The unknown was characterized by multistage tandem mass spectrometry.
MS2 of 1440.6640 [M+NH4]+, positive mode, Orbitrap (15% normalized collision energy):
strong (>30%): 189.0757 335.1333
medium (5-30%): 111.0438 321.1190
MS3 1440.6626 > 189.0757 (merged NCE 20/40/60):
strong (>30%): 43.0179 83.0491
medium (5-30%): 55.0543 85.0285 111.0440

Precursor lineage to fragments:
C66H106NO33+ -(C58H93NO28)-> C8H13O5+
formula	C66H102O33
class	Lipids and lipid-like molecules > Prenol lipids > Terpene glycosides
smiles	CC(=O)OC1C(C)OC(OC(=O)C23CCC(C)(C)CC2C2=CCC4C5(C)CCC(OC6OC(C(=O)O)C(O)C(O)C6OC6OC(CO)C(O)C(O)C6O)C(C)(C=O)C5CCC4(C)C2(C)CC3O)C(OC2OC(C)C(OC3OCC(O)C(O)C3O)C(O)C2O)C1OC1OC(CO)C(O)C1O
reported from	Gypsophila vaccaria
